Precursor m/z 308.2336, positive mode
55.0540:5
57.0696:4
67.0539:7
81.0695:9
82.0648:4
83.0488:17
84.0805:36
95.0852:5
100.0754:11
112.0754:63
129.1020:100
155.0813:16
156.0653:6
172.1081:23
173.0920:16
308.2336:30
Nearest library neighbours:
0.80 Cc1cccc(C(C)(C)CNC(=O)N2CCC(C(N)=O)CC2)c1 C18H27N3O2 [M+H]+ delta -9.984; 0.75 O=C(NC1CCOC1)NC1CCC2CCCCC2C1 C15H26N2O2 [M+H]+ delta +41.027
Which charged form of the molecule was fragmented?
[M+H]+
Q: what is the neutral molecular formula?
C17H29N3O2
Which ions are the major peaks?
172.1081 C7H14N3O2+, 129.1020 C6H13N2O+, 112.0754 C6H10NO+, 84.0805 C5H10N+, 83.0488 C5H7O+
Predicted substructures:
amide; urea; pyrrolidine
Elucidated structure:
CC1CN(C(=O)NC2CCC3CCCCC3C2)CC1C(N)=O
Which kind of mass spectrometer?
Orbitrap ID-X
CE:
NCE 20/30/60 merged
